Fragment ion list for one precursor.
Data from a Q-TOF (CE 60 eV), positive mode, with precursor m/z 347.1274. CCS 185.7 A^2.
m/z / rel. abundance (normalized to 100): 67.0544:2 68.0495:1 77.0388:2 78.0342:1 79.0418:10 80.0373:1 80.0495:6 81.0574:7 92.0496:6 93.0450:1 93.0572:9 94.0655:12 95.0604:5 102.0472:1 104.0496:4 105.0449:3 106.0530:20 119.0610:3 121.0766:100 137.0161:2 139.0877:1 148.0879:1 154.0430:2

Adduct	[M+H]+
Formula	C17H19ClN4O2
Smiles	CN(C)c1ccnc(C(=O)NC(C)(C(N)=O)c2cccc(Cl)c2)c1
Name	2-(3-chlorophenyl)-2-{[4-(dimethylamino)pyridin-2-yl]formamido}propanamide
